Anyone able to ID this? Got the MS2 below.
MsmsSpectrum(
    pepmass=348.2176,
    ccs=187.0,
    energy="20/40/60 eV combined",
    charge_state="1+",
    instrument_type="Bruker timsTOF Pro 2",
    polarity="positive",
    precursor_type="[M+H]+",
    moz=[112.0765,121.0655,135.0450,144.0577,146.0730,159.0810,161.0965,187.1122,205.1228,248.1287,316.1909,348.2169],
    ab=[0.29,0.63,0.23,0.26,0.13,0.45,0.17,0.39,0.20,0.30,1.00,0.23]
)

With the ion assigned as [M+H]+, the free molecule has mass 348.2176 - 1.0073 = 347.2103.
22 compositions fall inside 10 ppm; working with C20H29NO4 (+1.9 ppm; RDBE 7).
Main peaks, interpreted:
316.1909 C19H26NO3+, loss of methanol (CH4O)
248.1287 C14H18NO3+, loss of C6H12O
205.1228 C13H17O2+, loss of C7H13NO2
187.1122 C13H15O+, loss of C7H15NO3
159.0810 C11H11O+, loss of C9H19NO3
144.0577 C10H8O+, loss of C10H22NO3
135.0450 C8H7O2+, loss of C12H23NO2
121.0655 C8H9O+, loss of C12H21NO3
112.0765 C6H10NO+, loss of C14H20O3
Match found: C20H29NO4 / COc1ccc(C2(CNC(=O)CC3(OC)CCC3)CCOCC2)cc1
